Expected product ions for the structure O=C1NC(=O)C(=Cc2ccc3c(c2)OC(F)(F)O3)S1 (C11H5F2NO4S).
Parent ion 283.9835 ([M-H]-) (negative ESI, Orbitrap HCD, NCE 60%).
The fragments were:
big peaks (30-100%):
41.998 118.996 137.006 146.991 212.982
mid-size peaks (5-30%):
134.991 181.010
